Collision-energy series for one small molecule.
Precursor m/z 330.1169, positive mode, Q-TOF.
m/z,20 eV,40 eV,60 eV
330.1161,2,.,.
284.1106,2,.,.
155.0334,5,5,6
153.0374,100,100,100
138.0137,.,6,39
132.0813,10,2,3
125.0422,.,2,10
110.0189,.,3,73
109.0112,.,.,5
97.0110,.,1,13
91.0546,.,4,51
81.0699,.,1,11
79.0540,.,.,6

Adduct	[M+H]+
Fragments	153.0374 C8H9OS+; 138.0137 C7H6OS+; 110.0189 C6H6S+; 97.0110 C5H5S+; 91.0546 C7H7+
Formula	C18H19NO3S
Smiles	CCc1sc(C(=O)N2CCC(C(=O)O)c3ccccc32)cc1C
